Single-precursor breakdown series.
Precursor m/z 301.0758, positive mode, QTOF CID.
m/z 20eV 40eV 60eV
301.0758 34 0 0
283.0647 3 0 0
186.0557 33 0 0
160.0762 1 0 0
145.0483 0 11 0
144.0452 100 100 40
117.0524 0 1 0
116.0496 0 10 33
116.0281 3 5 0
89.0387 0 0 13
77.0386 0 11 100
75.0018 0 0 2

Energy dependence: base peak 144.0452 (C9H6NO+) at low CE -> 77.0386 (C6H5+) at high CE.
{"adduct": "[M+H]+", "fragments": "186.0557 C11H8NO2+, 144.0452 C9H6NO+, 116.0496 C8H6N+, 77.0386 C6H5+", "formula": "C14H12N4O2S", "smiles": "Cc1nnc(NC(=O)c2c(-c3ccccc3)noc2C)s1", "name": "5-methyl-N-(5-methyl-1,3,4-thiadiazol-2-yl)-3-phenyl-1,2-oxazole-4-carboxamide"}
